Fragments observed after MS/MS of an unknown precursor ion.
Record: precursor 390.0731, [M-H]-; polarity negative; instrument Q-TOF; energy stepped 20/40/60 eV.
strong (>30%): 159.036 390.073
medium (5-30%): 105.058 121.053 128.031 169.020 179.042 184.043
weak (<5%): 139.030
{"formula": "C18H15F2N3O3S", "name": "1-(2,4-difluorophenyl)-N-(4-methanesulfonyl-2-methylphenyl)-1H-pyrazole-4-carboxamide", "smiles": "Cc1cc(S(C)(=O)=O)ccc1NC(=O)c1cnn(-c2ccc(F)cc2F)c1"}
